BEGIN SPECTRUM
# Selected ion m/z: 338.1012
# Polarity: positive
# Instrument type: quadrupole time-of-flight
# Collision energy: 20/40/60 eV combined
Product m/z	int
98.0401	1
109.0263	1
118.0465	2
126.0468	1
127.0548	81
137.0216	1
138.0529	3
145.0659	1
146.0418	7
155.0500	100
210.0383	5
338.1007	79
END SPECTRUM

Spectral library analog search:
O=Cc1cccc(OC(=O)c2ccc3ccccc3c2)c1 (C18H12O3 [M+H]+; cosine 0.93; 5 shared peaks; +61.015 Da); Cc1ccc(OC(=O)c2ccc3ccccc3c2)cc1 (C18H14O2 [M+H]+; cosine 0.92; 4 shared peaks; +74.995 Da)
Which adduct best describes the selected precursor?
[M+H]+
Candidate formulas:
C17H14F3NO3 (+4.0 ppm), C14H19Cl2F2N3 (+4.5 ppm), C7H12F5N7O3 (+5.2 ppm); 80 CHNOPSFCl formulas within 10 ppm
Give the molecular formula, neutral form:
C17H14F3NO3
What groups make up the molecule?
carboxylic acid, amide, benzene ring, pyrrolidine, trifluoromethyl
Top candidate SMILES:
O=C(c1ccc2ccccc2c1)N1CCC(C(=O)O)(C(F)(F)F)C1
